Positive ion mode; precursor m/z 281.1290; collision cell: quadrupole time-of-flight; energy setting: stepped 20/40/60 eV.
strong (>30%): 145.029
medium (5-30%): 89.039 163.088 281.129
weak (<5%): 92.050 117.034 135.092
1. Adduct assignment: [M+H]+
2. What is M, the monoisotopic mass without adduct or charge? 280.1212
3. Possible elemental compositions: C17H16N2O2 (+1.9 ppm), C15H21O3P (-4.0 ppm), C14H20ClF3 (+4.1 ppm); 23 CHNOPSFCl formulas within 10 ppm
4. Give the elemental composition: C17H16N2O2
5. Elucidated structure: CCN(Cc1ccccn1)C(=O)c1coc2ccccc12
